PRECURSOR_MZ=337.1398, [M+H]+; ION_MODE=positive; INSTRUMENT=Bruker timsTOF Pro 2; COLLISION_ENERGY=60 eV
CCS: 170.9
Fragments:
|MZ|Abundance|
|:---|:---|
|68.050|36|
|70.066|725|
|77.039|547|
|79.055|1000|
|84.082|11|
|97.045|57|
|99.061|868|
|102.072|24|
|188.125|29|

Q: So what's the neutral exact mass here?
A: 336.1319
Q: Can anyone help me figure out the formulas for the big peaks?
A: 99.061 C6H8F+, 97.045 C6H6F+, 70.066 C4H8N+
Q: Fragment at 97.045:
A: C6H6F+
Q: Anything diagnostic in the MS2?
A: 70.066 = pyrrolinium (proline/pyrrolidine immonium)
Q: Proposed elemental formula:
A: C14H22F2N2O3S
Q: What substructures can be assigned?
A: amide, sulfonamide, pyrrolidine
Q: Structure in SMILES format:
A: O=C(NC1CC1)C1CCCN1S(=O)(=O)CC1CCCC1(F)F
